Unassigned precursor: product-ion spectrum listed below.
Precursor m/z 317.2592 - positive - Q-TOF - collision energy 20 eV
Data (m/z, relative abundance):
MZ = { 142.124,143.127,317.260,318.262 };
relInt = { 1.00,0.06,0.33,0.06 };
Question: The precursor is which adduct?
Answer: [M+H]+
Question: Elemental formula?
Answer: C20H32N2O
Question: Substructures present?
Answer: alcohol; secondary amine; tertiary amine; benzene ring; piperidine
Question: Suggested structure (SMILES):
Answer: CC1(c2ccccc2)CCC(NCC2CCN(CCO)CC2)C1
